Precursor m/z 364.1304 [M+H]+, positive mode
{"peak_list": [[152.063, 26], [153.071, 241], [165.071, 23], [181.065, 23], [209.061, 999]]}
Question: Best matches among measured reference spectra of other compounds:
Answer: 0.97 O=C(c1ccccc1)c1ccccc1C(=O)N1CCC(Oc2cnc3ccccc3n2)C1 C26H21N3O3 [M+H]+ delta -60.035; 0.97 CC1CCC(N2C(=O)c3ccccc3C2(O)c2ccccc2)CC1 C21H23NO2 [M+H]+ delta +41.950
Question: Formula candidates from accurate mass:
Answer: C20H17N3O4 (+3.4 ppm), C9H23ClFN7O3S (-6.7 ppm), C11H27Cl2N5O2S (-8.6 ppm); 98 CHNOPSFCl formulas within 10 ppm
Question: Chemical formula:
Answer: C20H17N3O4
Question: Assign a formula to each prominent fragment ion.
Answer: 209.061 C14H9O2+; 153.071 C12H9+
Question: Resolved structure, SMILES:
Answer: Cc1c(C(=O)N2CCOCC2c2ncon2)oc2c1ccc1ccccc12
Question: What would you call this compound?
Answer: 4-{3-methylnaphtho[1,2-b]furan-2-carbonyl}-3-(1,2,4-oxadiazol-3-yl)morpholine
Question: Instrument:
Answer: Bruker timsTOF Pro 2
Question: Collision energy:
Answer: 40 eV
Question: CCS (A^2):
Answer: 182.7
